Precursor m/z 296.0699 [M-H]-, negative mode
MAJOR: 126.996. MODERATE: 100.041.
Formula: C14H16ClNO4
Fragments: 126.996 C6H4ClO-; 100.041 C4H6NO2-
Smiles: O=C(CCCOc1ccccc1Cl)NC1(C(=O)O)CC1
Instrument: Bruker timsTOF Pro 2
Collision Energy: 40 eV
Ccs: 171.0
